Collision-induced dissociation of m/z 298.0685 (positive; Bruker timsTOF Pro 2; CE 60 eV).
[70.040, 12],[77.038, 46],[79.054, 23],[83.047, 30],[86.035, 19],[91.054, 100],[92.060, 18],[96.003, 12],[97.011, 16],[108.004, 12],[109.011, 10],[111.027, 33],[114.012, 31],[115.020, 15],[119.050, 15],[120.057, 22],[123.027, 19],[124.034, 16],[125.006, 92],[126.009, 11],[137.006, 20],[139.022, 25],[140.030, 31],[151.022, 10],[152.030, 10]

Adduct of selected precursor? [M+H]+. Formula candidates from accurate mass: C12H15N3O2S2 (+2.2 ppm), C9H8FN7O4 (-3.2 ppm), C11H17ClFNO3S (+3.5 ppm), C11H11N3O7 (+5.1 ppm), C8H12F5NO5 (-7.9 ppm); 52 CHNOPSFCl formulas within 10 ppm. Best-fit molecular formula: C12H15N3O2S2. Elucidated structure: c1(SC)ccc(OCCn2cnnc2S(C)=O)cc1. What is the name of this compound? 3-methanesulfinyl-4-{2-[4-(methylsulfanyl)phenoxy]ethyl}-4H-1,2,4-triazole.
